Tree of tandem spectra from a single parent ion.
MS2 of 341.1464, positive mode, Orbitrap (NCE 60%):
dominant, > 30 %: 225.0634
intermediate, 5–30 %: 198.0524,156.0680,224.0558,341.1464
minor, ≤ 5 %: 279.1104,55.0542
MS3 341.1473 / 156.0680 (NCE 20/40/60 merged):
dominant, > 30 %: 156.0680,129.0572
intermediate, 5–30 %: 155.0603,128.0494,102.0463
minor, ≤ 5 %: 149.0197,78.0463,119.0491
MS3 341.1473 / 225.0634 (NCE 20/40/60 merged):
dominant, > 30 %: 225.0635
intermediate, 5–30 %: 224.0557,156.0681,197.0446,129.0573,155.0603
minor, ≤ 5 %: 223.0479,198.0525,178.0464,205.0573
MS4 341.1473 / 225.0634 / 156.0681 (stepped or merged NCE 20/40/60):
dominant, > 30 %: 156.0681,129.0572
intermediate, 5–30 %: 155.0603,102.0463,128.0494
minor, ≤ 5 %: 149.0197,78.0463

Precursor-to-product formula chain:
C17H20F3N2O2+, minus C7H12F3O2 gives C10H8N2+
C17H20F3N2O2+, minus C6H12O2 gives C11H8F3N2+, minus CF3 gives C10H8N2+
ADDUCT: [M+H]+
FORMULA: C17H19F3N2O2
SMILES: OCCOC1CCN(c2ccnc3cc(C(F)(F)F)ccc23)CC1
